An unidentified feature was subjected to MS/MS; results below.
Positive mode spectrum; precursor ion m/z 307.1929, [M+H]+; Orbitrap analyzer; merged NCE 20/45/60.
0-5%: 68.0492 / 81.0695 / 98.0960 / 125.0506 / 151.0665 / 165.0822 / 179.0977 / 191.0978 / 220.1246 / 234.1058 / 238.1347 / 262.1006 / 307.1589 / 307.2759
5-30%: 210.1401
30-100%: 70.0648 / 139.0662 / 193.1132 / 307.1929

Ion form [M+H]+; neutral M computed as 307.1929 - 1.0073 = 306.1856.
8 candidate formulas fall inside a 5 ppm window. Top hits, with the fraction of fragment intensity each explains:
C16H23FN4O +0.1 ppm, 99%
C18H27ClN2 -2.1 ppm, 52%
C13H24F2N4O2 -3.6 ppm, 52%
C19H22N4 +3.8 ppm, 60%
No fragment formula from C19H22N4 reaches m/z 139.0662, yet C16H23FN4O explains it as C7H8FN2+.
On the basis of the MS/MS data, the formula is C16H23FN4O (+0.1 ppm; 7 rings and double bonds).
Annotated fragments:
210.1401 C11H17FN3+, loss of C5H7NO
193.1132 C11H14FN2+, loss of C5H10N2O
139.0662 C7H8FN2+, loss of C9H16N2O
125.0506 C6H6FN2+, loss of C10H18N2O
70.0648 C4H8N+, loss of C12H16FN3O; pyrrolinium (proline/pyrrolidine immonium)
Portions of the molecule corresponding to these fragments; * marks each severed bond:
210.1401 *NCC1CCCN(c2ccc(F)cn2)C1
193.1132 *CC1CCCN(c2ccc(F)cn2)C1
70.0648 *C1CCCN1
Hence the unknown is O=C(NCC1CCCN(c2ccc(F)cn2)C1)C1CCCN1, corresponding to C16H23FN4O.
